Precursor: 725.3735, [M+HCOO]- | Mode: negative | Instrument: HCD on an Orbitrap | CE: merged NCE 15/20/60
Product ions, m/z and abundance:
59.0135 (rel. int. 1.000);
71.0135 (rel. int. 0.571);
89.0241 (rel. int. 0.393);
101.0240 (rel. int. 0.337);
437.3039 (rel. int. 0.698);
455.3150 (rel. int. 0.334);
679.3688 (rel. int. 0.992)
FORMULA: C36H56O12
GROUPS: carboxylic acid, ester, alcohol, glycoside
SMILES: CC1(C)CCC2(C(=O)OC3OC(CO)C(O)C(O)C3O)CCC3(C)C(=CCC4C5(C)CC(O)C(O)C(C)(C(=O)O)C5CCC43C)C2C1O
NAME: Bartogenic acid 28-O-b-D-glucopyranosyl
REPORTED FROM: Quercus robur, Barringtonia acutangula
